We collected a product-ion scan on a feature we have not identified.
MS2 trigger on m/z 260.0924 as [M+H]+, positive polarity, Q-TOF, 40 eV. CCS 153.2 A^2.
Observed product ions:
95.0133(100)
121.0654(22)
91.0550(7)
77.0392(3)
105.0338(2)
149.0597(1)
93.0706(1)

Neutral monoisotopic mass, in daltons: 259.0845
Assign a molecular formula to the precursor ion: C14H14NO4+
Fragment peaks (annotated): 121.0654 C8H9O+, 95.0133 C5H3O2+, 91.0550 C7H7+
Which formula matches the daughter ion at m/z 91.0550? C7H7+
Molecular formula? C14H13NO4
Sum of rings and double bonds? 9
Suggested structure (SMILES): COC(=O)C(NC(=O)c1ccoc1)c1ccccc1
